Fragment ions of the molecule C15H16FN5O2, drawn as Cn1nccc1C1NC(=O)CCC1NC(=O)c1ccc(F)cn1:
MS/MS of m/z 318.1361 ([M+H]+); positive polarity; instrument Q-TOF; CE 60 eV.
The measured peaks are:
peaks:
- {MZ: 96.0245, i: 1.00}
- {MZ: 120.0447, i: 0.18}
- {MZ: 121.0530, i: 0.16}
- {MZ: 76.0178, i: 0.14}
- {MZ: 95.0603, i: 0.07}
- {MZ: 130.0653, i: 0.06}
- {MZ: 147.0676, i: 0.05}
- {MZ: 136.0759, i: 0.05}
- {MZ: 133.0757, i: 0.04}
- {MZ: 162.0920, i: 0.04}
- {MZ: 146.0600, i: 0.03}
- {MZ: 119.0611, i: 0.03}
